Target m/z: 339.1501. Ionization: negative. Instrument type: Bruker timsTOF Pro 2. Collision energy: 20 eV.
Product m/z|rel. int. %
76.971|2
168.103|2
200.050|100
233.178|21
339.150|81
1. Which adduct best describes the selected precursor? [M-H]-
2. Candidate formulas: C15H24N4O3S (+1.4 ppm), C17H25ClF4 (-2.1 ppm), C22H25ClO (-5.9 ppm); 46 CHNOPSFCl formulas within 10 ppm
3. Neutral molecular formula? C15H24N4O3S
4. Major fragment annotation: 200.050 C7H10N3O2S-
5. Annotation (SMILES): CC1CCCCC1NC(=O)CS(=O)(=O)c1nnc(C2CC2)n1C
